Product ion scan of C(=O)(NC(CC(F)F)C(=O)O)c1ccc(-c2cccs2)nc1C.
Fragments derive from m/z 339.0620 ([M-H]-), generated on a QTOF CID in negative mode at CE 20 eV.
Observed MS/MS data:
174.038 20 C10H8NS-
255.059 29 C14H11N2OS-
275.066 25 C14H12FN2OS-
295.072 100 C14H13F2N2OS-
299.049 4 C15H11N2O3S-
339.062 62 C15H13F2N2O3S-
Collision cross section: 181.0
